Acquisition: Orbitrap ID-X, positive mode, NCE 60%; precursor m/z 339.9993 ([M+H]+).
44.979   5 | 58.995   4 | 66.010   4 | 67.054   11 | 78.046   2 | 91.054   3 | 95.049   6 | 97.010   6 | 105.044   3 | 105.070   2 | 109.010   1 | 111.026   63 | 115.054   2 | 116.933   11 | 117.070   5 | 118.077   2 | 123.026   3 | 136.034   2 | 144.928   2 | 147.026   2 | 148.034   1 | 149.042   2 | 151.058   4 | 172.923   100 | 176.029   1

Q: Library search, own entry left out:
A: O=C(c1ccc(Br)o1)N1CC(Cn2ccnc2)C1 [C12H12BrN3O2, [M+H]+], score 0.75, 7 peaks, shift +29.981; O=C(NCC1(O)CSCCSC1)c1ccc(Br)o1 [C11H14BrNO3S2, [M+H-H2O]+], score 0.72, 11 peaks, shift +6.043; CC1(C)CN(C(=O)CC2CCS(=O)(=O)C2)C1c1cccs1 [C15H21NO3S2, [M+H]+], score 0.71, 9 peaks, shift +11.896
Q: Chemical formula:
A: C14H14BrNO2S
Q: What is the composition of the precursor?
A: C14H15BrNO2S+
Q: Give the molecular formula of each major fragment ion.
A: 172.923 C5H2BrO2+, 151.058 C9H11S+, 116.933 C3H2Br+, 111.026 C6H7S+, 97.010 C5H5S+, 95.049 C6H7O+, 67.054 C5H7+, 66.010 C4H2O+
Q: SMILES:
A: c1ccsc1CCN(C(=O)c1ccc(Br)o1)C1CC1
